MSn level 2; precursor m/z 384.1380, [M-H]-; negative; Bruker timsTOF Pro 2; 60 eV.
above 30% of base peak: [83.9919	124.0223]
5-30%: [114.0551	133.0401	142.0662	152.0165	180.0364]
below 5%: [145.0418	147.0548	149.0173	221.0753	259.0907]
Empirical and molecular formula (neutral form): C20H23N3O3S. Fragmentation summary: 152.0165 C7H6NOS-, 142.0662 C10H8N-, 124.0223 C6H6NS-, 114.0551 C5H8NO2-, 83.9919 C3H2NS-. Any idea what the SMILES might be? O=C(O)C1CCN(C(=O)C2CN(Cc3ccccc3)CC2c2nccs2)C1.
